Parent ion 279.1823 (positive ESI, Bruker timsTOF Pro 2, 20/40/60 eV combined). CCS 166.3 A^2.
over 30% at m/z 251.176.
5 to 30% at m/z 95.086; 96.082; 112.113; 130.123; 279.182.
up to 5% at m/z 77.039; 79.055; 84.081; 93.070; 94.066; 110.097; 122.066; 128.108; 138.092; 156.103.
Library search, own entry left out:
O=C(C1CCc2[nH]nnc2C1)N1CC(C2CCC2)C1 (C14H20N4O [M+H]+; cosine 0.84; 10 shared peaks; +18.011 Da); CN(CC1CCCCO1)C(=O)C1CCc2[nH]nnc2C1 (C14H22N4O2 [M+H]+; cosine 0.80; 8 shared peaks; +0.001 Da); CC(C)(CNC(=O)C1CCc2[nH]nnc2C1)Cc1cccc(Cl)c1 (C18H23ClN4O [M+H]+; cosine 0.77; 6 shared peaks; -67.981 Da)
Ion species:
[M+H]+
Exact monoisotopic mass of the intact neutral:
278.1743
Anyone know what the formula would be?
C14H22N4O2
Present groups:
amide, alcohol, piperidine
SMILES:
C1(CO)C(C)CCCN1C(=O)C1CCc2[nH]nnc2C1
